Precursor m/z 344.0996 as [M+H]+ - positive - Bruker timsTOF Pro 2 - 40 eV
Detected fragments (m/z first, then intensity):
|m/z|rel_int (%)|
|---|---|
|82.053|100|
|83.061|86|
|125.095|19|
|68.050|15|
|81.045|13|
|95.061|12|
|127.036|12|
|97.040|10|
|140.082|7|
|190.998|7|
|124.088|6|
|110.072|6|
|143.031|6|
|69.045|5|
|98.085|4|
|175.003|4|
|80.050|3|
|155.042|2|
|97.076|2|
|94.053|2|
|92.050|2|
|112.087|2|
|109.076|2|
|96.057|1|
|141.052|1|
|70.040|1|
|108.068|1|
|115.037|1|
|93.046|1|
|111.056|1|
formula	C13H15F2N5O2S
smiles	c1cn(C2CNCC2NS(=O)(=O)c2cc(F)c(C)cc2F)nn1
